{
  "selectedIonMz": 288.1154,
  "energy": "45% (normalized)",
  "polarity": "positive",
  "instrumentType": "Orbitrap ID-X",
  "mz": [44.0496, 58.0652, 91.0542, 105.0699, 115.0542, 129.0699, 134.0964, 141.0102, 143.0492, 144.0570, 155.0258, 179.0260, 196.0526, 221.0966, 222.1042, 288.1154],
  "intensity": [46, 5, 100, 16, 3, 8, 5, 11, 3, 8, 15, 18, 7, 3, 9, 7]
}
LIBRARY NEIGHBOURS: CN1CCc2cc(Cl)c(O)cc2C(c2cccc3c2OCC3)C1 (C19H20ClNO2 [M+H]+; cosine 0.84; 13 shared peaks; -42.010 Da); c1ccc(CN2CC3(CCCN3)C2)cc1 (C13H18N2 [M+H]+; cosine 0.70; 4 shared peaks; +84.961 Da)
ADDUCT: [M+H]+
CANDIDATE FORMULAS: C17H18ClNO (+1.5 ppm), C8H14FN9S (+1.5 ppm), C7H21N5O3S2 (-1.6 ppm), C15H14FN3O2 (+3.9 ppm), C9H16F3N3O4 (-4.1 ppm); 16 CHNOPSFCl formulas within 5 ppm
FORMULA: C17H18ClNO
PRECURSOR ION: C17H19ClNO+
FRAGMENTS: 179.0260 C10H8ClO+, 155.0258 C8H8ClO+, 105.0699 C8H9+, 91.0542 C7H7+, 44.0496 C2H6N+
CLASS: Organoheterocyclic compounds > Benzazepines
SMILES: CN1CCc2cc(Cl)c(O)cc2C(c2ccccc2)C1
NAME: UNII-UGT5535REQ
